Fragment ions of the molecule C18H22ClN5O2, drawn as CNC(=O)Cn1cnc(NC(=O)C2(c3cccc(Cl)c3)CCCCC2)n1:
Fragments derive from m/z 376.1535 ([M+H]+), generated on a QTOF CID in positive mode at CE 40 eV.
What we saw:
strong (>30%): 97.0511 125.0157 156.0885 193.0783
medium (5-30%): 81.0698 85.0509 151.0314 166.0727 376.1530
weak (<5%): 86.0711 138.0777 182.0672 305.1164
Collision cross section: 197.0
